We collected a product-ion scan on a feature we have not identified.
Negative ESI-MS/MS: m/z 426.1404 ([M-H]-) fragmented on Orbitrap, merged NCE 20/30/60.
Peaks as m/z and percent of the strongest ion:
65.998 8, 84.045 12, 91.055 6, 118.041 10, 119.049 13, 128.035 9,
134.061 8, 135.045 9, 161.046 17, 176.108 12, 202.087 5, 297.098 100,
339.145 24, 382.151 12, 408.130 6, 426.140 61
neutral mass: 427.1492
precursor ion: C20H20N5O6-
fragments: 382.151 C19H20N5O4-; 339.145 C18H19N4O3-; 176.108 C11H14NO-; 161.046 C7H5N4O-; 128.035 C5H6NO3-; 119.049 C6H5N3-; 118.041 C6H4N3-; 84.045 C4H6NO-
neutral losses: CO2 (carbon dioxide) to 382.151
formula: C20H21N5O6
rdbe: 13
groups: carboxylic acid; amide; guanidine; benzene ring
smiles: C12=NC=C(CCc3ccc(C(=O)NC(CCC(=O)O)C(=O)O)cc3)C1C(=O)N=C(N)N2
name: Pemetrexed (disodium hemipenta
